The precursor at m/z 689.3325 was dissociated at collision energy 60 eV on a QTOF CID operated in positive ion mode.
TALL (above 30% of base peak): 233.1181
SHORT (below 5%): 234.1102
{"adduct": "[2M+Na]+", "neutral_mass": "333.1713", "formula": "C15H20FN7O", "groups": "urea, pyrrolidine, pyrazole", "smiles": "CN(CC1CC(F)CN1c1cccnn1)C(=O)Nc1ccnn1C"}
